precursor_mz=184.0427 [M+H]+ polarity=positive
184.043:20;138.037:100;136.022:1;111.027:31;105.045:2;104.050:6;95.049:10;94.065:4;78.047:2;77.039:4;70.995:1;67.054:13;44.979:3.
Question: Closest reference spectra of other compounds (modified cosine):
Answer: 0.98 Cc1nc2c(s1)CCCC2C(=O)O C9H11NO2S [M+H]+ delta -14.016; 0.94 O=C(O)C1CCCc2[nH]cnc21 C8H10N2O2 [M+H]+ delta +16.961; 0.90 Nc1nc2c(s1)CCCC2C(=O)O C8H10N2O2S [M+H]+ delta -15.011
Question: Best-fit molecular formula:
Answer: C8H9NO2S
Question: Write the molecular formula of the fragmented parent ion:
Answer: C8H10NO2S+
Question: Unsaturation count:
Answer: 5
Question: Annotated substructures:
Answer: carboxylic acid, thiazole
Question: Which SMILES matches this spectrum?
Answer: OC(=O)C1CCCc2scnc21
Question: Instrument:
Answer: Orbitrap ID-X
Question: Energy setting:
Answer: NCE 20/30/60 merged
